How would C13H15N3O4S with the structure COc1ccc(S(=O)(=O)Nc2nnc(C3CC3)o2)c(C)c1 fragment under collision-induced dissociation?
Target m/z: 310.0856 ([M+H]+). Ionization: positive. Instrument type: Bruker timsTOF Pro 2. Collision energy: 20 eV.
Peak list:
Mass, Rel. Int.
121.0658, 32
137.0604, 10
185.0275, 100
310.0864, 20
CCS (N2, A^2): 169.6
